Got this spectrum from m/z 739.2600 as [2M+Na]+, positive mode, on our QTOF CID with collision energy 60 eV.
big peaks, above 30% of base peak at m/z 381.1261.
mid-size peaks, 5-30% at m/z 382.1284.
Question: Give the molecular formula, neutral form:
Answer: C19H22N2O3S
